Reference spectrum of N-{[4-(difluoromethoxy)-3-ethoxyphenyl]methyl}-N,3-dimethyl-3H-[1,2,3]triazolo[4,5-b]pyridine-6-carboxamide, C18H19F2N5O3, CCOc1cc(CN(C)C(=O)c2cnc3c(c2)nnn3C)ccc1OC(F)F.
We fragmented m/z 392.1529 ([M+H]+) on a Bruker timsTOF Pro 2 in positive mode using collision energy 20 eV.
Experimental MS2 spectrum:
153.0350(47%),
161.0461(4%),
181.0666(12%),
201.0723(4%),
296.1031(4%),
324.1094(39%),
344.1157(15%),
352.1402(3%),
372.1473(100%),
392.1533(20%)
